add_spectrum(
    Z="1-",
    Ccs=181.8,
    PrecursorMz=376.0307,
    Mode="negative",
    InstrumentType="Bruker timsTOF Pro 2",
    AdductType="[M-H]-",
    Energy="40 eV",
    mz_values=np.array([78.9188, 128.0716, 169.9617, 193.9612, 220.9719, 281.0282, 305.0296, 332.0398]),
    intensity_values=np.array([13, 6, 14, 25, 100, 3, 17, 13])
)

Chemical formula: C16H16BrN3O3. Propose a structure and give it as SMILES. O=C(O)C1CCCN(C(=O)c2cnn(-c3ccc(Br)cc3)c2)C1.
